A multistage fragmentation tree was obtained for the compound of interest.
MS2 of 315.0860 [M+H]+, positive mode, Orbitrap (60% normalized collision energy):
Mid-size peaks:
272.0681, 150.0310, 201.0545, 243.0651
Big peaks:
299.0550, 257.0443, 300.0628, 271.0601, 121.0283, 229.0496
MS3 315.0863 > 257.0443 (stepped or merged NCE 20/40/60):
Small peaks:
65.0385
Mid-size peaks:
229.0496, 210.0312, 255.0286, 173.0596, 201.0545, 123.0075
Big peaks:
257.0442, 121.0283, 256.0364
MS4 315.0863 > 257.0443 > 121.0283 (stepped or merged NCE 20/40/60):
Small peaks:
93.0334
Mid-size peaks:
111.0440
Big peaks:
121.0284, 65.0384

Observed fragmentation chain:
C17H15O6+ -(C3H6O)-> C14H9O5+
formula: C17H14O6
np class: Shikimates and Phenylpropanoids / Flavonoids
smiles: COc1cc(O)c2c(=O)c(OC)c(-c3ccc(O)cc3)oc2c1
name: Kumatakenin
